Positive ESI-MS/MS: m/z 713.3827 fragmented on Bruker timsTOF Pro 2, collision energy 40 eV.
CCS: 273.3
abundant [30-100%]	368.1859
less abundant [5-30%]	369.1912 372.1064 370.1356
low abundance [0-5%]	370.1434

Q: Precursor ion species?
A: [2M+Na]+
Q: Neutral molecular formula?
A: C17H31NO4S
